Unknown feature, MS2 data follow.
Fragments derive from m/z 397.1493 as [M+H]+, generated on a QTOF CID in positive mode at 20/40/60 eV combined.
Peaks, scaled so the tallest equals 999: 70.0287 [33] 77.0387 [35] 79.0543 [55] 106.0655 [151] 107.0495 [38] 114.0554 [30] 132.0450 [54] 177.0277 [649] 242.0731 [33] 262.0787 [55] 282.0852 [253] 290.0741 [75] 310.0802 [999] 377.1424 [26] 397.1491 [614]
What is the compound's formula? C18H19F3N4O3
Annotation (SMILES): Cc1ccc(NC(=O)c2c(C(F)(F)F)n[nH]c2C)cc1C(=O)N1CCOCC1
